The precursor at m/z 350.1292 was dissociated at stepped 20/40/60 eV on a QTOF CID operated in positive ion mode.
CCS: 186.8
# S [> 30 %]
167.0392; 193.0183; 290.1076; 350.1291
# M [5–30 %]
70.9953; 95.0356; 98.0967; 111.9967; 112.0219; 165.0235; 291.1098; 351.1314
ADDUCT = [M+H]+
FORMULA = C15H19N5O3S
SMILES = COC(=O)C1(NC(=O)c2sc(-c3nnc[nH]3)nc2C)CCCCC1
